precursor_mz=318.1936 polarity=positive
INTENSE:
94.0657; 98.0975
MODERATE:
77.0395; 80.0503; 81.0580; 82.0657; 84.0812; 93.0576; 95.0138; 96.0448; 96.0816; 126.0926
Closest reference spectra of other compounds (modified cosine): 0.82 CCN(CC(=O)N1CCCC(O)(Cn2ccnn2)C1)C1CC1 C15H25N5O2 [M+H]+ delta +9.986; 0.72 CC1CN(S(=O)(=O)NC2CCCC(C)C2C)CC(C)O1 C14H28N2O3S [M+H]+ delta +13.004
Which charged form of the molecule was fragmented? [M+H]+
Q: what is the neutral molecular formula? C16H23N5O2
Ion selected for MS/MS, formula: C16H24N5O2+
Class-specific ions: 84.0812 = tetrahydropyridinium (piperidine type)
Enter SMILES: CC(C)(C)C(=O)N1CCC(Cn2nnc(-c3ccco3)n2)CC1
MS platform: Bruker timsTOF Pro 2
Collision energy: 60 eV
